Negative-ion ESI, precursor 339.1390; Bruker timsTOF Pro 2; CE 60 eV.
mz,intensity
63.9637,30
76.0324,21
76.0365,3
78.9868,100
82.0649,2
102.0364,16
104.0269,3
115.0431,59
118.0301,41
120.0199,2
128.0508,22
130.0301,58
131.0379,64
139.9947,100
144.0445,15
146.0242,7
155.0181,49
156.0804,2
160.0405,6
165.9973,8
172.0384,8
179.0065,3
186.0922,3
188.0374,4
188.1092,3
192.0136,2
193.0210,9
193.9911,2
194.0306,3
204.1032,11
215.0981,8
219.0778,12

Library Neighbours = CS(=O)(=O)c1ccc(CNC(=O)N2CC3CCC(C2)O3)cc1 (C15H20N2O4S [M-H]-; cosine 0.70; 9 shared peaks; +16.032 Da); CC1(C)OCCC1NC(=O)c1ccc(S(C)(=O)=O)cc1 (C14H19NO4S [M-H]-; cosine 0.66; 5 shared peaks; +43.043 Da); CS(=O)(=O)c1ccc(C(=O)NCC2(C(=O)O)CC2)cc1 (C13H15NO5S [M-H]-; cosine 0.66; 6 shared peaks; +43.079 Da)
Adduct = [M-H]-
Candidate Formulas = C16H24N2O4S (+1.8 ppm), C11H22ClF5N4 (+2.8 ppm), C14H29O5PS (-3.1 ppm), C12H24N2O9 (-5.6 ppm), C17H25FN2S2 (+5.8 ppm); 58 CHNOPSFCl formulas within 10 ppm
Formula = C16H24N2O4S
Precursor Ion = C16H23N2O4S-
Fragments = 155.0181 C7H7O2S-, 139.9947 C6H4O2S-, 78.9868 CH3O2S-
Groups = amide; sulfone; benzene ring
Smiles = C(=O)(C(CC(C)C)NC(=O)c1ccc(S(C)(=O)=O)cc1)N(C)C
